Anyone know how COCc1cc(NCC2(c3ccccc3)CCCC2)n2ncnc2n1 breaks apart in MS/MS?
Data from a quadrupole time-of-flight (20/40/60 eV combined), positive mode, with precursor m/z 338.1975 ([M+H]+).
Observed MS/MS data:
338.1981 999
91.0544 664
180.0888 426
148.0625 345
95.0354 241
117.0702 60
81.0700 57
159.1173 20
Collision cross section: 178.4
